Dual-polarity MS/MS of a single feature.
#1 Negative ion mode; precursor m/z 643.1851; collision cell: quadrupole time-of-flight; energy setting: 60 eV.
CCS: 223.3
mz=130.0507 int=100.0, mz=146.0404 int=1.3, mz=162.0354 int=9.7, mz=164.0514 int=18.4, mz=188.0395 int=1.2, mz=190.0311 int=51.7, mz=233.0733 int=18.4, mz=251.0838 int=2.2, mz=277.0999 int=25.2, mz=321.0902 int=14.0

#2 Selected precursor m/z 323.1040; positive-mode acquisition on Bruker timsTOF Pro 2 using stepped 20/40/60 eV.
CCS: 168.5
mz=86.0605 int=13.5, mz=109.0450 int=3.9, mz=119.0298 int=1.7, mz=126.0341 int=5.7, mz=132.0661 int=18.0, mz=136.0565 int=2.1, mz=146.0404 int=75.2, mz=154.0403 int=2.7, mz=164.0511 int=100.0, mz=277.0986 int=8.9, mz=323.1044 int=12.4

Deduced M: 322.0962 from 643.1851 as [2M-H]-, 322.0967 from 323.1040 as [M+H]+.
Formula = C15H15FN2O5
Fragments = from the [M+H]+ precursor, 277.0986 C14H14FN2O3+; 164.0511 C9H7FNO+; 146.0404 C9H5FN+; 132.0661 C5H10NO3+; 86.0605 C4H8NO+
Smiles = O=C1CC(C(=O)N2CCOC(C(=O)O)C2)c2ccc(F)cc2N1
Name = 4-(7-fluoro-2-oxo-1,2,3,4-tetrahydroquinoline-4-carbonyl)morpholine-2-carboxylic acid
